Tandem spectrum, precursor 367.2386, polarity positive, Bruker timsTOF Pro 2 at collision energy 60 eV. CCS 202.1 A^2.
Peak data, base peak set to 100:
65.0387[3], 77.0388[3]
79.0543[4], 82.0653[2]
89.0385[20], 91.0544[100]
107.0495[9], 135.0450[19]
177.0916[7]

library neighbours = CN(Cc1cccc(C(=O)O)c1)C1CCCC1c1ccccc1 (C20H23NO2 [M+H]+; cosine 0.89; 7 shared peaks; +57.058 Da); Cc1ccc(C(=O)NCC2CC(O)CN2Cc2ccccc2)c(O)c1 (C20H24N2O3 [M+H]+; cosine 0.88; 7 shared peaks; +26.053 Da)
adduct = [M+H]+
candidate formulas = C23H30N2O2 (+1.6 ppm), C18H30F4N2O (+5.2 ppm), C15H35ClN6S (-5.2 ppm), C21H29F3N2 (+8.3 ppm); 33 CHNOPSFCl formulas within 10 ppm
formula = C23H30N2O2
fragments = 135.0450 C8H7O2+; 91.0544 C7H7+; 89.0385 C7H5+
smiles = CC(C)OCc1ccc(C(=O)NC2CCN(Cc3ccccc3)CC2)cc1
